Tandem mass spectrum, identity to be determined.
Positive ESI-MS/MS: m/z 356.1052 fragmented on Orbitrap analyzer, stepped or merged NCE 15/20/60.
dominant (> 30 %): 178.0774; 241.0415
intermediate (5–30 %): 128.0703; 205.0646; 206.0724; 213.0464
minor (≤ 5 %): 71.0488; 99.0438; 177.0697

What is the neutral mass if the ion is [M+H]+? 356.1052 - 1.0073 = 355.0979 Da.
Only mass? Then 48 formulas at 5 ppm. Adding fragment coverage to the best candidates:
C20H18ClNO3 +1.1 ppm, 100%
C19H18NO4P +1.6 ppm, 100%
C9H16F2N7O4P +2.8 ppm, 100%
C9H19FN7O3PS -3.5 ppm, 100%
C19H18NO4P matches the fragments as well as C20H18ClNO3; still, the formula is C20H18ClNO3 (+1.1 ppm, RDBE 12).
Working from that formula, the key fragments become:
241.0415 C15H10ClO+, loss of C5H9NO2
213.0464 C14H10Cl+, loss of C6H9NO3
206.0724 C12H13ClN+, loss of C8H6O3
205.0646 C15H9O+, loss of C5H10ClNO2
178.0774 C14H10+, loss of C6H9ClNO3
177.0697 C14H9+, loss of C6H10ClNO3
128.0703 C6H10NO2+, loss of C14H9ClO
71.0488 C4H7O+, loss of C16H12ClNO2
Record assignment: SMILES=O=C(NCc1oc2ccc(Cl)cc2c1-c1ccccc1)C1CCOC1; formula=C20H18ClNO3
